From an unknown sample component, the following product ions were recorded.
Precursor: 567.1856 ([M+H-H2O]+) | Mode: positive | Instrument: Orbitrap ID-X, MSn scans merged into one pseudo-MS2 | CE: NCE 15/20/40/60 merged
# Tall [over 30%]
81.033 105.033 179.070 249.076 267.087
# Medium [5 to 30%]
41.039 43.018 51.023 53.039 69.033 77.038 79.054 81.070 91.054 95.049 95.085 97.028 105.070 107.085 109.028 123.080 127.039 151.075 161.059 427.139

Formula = C30H32O12
Smiles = CC12CC3(O)OC(O1)C1(COC(=O)c4ccccc4)C3CC21OC1OC(COC(=O)c2ccccc2)C(O)C(O)C1O
Name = Benzoylpaeoniflorin
